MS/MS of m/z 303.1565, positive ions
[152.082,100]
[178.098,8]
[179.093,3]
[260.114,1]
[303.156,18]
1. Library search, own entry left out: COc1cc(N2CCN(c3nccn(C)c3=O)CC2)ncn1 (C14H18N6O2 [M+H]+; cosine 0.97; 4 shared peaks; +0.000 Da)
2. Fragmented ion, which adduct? [M+H]+
3. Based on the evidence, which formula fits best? C14H18N6O2
4. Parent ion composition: C14H19N6O2+
5. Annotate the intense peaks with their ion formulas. 178.098 C9H12N3O+, 152.082 C7H10N3O+
6. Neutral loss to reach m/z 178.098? C5H7N3O
7. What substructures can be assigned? methoxy, piperazine, pyrimidine
8. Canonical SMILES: c1cc(OC)nc(N2CCN(c3nccn(C)c3=O)CC2)n1
9. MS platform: Orbitrap ID-X
10. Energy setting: 30% (normalized)
